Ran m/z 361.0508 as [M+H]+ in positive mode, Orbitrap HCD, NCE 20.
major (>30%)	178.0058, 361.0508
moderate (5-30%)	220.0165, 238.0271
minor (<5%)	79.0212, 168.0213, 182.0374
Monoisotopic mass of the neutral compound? 360.0432. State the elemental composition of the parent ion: C18H15Cl2N2O2+. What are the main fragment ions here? 220.0165 C11H7ClNO2+, 178.0058 C9H5ClNO+, 168.0213 C8H7ClNO+. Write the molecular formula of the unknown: C18H14Cl2N2O2. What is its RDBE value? 12. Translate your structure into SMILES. c1(-c2ccccc2Cl)noc(C)c1C(=O)N(C)c1ccc(Cl)cc1. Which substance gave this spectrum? TGR5 Receptor Agonist.
